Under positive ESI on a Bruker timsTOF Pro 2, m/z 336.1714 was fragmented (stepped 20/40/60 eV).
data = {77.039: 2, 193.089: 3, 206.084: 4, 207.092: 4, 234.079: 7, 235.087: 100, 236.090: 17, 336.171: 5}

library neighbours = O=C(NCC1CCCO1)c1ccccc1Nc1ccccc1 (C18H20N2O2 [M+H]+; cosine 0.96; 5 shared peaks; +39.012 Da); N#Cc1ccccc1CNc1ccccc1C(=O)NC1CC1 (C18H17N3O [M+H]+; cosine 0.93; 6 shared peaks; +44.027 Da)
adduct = [M+H]+
neutral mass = 335.1634
formula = C20H21N3O2
rdbe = 12
groups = amide, alcohol, aniline nitrogen, nitrile, benzene ring, pyrrolidine
name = 2-[({2-[2-(hydroxymethyl)pyrrolidine-1-carbonyl]phenyl}amino)methyl]benzonitrile
smiles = N#Cc1ccccc1CNc1ccccc1C(=O)N1CCCC1CO
